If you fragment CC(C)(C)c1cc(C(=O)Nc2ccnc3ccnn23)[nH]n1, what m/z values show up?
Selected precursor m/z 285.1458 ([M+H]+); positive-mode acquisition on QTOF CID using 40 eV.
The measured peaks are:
[
1) 108.0689 <3.7%> = C6H8N2+
2) 135.0671 <12.0%> = C6H7N4+
3) 136.0635 <6.0%>
4) 151.0872 <100.0%> = C8H11N2O+
]
CCS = 172.6
